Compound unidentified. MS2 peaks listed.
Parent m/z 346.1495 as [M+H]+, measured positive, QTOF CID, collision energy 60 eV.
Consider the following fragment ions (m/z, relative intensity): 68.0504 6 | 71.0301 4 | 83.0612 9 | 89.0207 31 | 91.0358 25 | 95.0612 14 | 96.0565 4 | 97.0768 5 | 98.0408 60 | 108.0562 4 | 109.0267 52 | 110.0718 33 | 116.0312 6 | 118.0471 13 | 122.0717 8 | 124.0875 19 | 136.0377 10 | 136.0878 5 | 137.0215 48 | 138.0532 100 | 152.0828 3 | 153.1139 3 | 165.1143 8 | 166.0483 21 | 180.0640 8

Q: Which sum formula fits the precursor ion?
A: C14H19F3N5O2+
Q: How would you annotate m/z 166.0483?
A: C6H7F3NO+
Q: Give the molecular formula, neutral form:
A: C14H18F3N5O2
Q: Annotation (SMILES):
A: Cn1cc(N2CCN(C(=O)C3CNCC3C(F)(F)F)CC2=O)cn1
